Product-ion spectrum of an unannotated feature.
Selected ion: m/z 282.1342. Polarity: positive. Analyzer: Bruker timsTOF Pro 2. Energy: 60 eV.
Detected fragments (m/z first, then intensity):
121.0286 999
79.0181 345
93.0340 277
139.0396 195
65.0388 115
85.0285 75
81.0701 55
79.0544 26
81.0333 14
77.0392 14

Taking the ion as [M+H]+, the neutral mass is 282.1342 - 1.0073 = 281.1269 Da.
Only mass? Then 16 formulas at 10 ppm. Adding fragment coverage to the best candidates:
C14H19NO5 +2.1 ppm, 100%
C15H15N5O -2.6 ppm, 91%
C12H16FN5O2 -6.7 ppm, 100%
C13H20N3O2P -8.5 ppm, 100%
Candidate C14H19NO5 preferred (+2.1 ppm, RDBE 6); candidates such as C12H16FN5O2 achieve the same coverage only with more heteroatom kinds.
Top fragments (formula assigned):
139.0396 C7H7O3+, loss of C7H13NO2
121.0286 C7H5O2+, loss of C7H15NO3
93.0340 C6H5O+, loss of C8H15NO4
79.0181 C5H3O+, loss of C9H17NO4
65.0388 C5H5+, loss of C9H15NO5
Answer: 2-methyl-5-{[3-(oxolan-2-yl)propanamido]methyl}furan-3-carboxylic acid; C14H19NO5; Cc1oc(CNC(=O)CCC2CCCO2)cc1C(=O)O
